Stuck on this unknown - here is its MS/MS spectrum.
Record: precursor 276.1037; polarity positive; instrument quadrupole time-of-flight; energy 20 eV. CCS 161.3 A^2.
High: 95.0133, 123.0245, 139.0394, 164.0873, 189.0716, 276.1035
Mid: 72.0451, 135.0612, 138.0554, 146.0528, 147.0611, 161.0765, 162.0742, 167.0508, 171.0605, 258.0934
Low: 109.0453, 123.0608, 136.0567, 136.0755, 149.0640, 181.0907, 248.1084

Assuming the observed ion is [M+H]+, M is 276.1037 - 1.0073 = 275.0964 Da.
Within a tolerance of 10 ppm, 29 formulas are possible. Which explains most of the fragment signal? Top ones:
C15H14FNO3 +2.4 ppm, 99%
C10H15ClFN5O +5.5 ppm, 87%
C8H11F2N7O2 +8.0 ppm, 80%
Chosen: C15H14FNO3. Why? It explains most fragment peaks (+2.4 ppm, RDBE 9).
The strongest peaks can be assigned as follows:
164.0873 C10H11FN+, loss of C5H4O3
147.0611 C10H8F+, loss of C5H7NO3
139.0394 C7H7O3+, loss of C8H8FN
138.0554 C7H8NO2+, loss of C8H7FO
123.0245 C7H4FO+, loss of C8H11NO2
95.0133 C5H3O2+, loss of C10H12FNO
72.0451 C3H6NO+, loss of C12H9FO2
Q: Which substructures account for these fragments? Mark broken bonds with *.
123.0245 *OC(*)c1ccc(F)cc1
95.0133 *C(=O)c1ccco1
The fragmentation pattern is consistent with O=C(c1ccco1)N1CCOC(c2ccc(F)cc2)C1, formula C15H14FNO3.
